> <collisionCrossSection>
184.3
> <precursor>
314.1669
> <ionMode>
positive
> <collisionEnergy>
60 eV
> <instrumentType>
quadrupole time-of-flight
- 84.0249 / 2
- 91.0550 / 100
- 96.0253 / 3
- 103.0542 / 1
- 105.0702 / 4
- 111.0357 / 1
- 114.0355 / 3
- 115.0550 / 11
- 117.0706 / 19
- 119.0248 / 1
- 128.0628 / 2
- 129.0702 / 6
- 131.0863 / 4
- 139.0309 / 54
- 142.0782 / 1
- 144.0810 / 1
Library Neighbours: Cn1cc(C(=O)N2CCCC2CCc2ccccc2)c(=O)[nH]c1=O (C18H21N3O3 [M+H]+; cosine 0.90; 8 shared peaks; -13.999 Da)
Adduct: [M+H]+
Formula: C18H20FN3O
Name: 4-benzyl-N-(3-fluoropyridin-4-yl)piperidine-1-carboxamide
Smiles: O=C(Nc1ccncc1F)N1CCC(Cc2ccccc2)CC1
